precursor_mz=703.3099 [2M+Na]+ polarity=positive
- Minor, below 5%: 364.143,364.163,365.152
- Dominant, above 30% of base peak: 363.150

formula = C17H22F2N2O3
instrument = Bruker timsTOF Pro 2
collision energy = stepped 20/40/60 eV
ccs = 256.4
